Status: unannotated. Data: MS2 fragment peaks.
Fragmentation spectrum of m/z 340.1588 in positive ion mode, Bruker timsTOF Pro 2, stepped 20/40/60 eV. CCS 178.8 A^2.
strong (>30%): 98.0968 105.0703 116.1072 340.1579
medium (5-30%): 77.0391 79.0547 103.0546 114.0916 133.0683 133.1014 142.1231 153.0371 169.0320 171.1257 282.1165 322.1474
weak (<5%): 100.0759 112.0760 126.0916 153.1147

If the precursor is [M+H]+, then M = 340.1588 - 1.0073 = 339.1515 Da.
Mass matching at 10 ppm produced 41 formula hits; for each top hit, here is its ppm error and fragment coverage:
C15H19F2N5O2 +2.5 ppm, 92%
C17H25NO4S +3.2 ppm, 100%
C11H26N5O3PS +6.3 ppm, 97%
C10H22FN7O3S +7.8 ppm, 94%
The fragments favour C17H25NO4S (+3.2 ppm; RDBE 6).
With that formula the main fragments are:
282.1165 C14H20NO3S+, loss of C3H6O
171.1257 C9H17NO2+, loss of C8H9O2S
169.0320 C8H9O2S+, loss of C9H17NO2
153.0371 C8H9OS+, loss of C9H17NO3
116.1072 C6H14NO+, loss of C11H12O3S
105.0703 C8H9+, loss of C9H17NO4S
98.0968 C6H12N+, loss of C11H14O4S
79.0547 C6H7+, loss of C11H19NO4S
77.0391 C6H5+, loss of C11H21NO4S; phenyl
Fragment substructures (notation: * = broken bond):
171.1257 *C(C)C(=O)N1CC(C)OC(C)C1
169.0320 *S(=O)(=O)c1ccc(C)c(C)c1
116.1072 *N1CC(C)OC(C)C1
105.0703 *c1ccc(C)c(C)c1
Conclusion: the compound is Cc1ccc(S(=O)(=O)C(C)C(=O)N2CC(C)OC(C)C2)cc1C, formula C17H25NO4S.
